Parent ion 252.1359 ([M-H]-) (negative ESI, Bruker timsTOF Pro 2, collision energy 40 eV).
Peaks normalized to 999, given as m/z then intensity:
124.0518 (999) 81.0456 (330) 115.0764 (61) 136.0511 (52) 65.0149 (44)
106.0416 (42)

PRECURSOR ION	C12H18N3O3-
FRAGMENTS	124.0518 C5H6N3O-; 115.0764 C6H11O2-; 81.0456 C4H5N2-
FORMULA	C12H19N3O3
GROUPS	carboxylic acid, amide, pyrazole
SMILES	CCC(CC)(CNC(=O)c1cc(C)[nH]n1)C(=O)O
NAME	2-ethyl-2-{[(5-methyl-1H-pyrazol-3-yl)formamido]methyl}butanoic acid
